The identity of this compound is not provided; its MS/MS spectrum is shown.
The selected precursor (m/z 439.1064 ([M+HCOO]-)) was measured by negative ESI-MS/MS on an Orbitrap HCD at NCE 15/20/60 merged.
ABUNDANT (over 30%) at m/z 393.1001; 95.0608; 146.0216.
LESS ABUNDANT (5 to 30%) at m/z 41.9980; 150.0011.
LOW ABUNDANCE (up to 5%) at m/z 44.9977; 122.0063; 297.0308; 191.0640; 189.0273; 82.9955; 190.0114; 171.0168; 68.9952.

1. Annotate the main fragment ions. 393.1001 C18H16F3N4OS-; 146.0216 C6H3F3N-; 95.0608 C5H7N2-; 41.9980 CNO-
2. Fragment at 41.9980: CNO-
3. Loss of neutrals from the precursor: CH2O2 (formic acid from the adduct) to 393.1001
4. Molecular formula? C18H17F3N4OS
5. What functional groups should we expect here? amide, pyridine, thiophene, pyrazole, trifluoromethyl
6. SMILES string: Cc1cc(C)n(C(CNC(=O)c2ccc(C(F)(F)F)nc2)c2ccsc2)n1
